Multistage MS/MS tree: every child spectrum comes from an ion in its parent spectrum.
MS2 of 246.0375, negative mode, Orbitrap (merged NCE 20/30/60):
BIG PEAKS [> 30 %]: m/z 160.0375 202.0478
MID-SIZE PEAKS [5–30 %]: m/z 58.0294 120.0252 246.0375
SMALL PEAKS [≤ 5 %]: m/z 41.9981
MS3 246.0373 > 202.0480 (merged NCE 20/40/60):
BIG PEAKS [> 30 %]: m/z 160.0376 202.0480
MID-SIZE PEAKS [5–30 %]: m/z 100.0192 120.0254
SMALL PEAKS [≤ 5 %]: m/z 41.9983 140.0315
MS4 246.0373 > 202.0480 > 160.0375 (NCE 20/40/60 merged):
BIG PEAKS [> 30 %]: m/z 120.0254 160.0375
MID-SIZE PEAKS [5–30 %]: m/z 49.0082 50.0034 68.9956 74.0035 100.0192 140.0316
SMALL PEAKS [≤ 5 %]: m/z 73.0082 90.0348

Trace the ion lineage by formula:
C10H7F3NO3- -(CO2)-> C9H7F3NO- -(C2H2O)-> C7H5F3N-
Ionized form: [M-H]-. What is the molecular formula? C10H8F3NO3. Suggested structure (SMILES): CC(=O)Nc1cc(C(=O)O)cc(C(F)(F)F)c1.
